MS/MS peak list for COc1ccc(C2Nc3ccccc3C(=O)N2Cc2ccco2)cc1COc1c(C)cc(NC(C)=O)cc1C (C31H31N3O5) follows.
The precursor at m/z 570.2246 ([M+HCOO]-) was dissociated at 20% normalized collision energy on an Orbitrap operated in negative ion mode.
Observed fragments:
'44.998': 8 | '177.079': 100 | '524.218': 87
